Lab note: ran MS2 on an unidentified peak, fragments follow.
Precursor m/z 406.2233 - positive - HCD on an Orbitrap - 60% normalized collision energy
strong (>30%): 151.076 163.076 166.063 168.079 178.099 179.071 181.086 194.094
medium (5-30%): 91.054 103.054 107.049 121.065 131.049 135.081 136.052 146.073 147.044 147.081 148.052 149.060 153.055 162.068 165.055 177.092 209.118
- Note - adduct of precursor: [M+NH4]+
- State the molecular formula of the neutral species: C22H28O6
- Suggested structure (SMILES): COc1cc(C=CCO)ccc1OC(C)Cc1cc(OC)c(OC)c(OC)c1
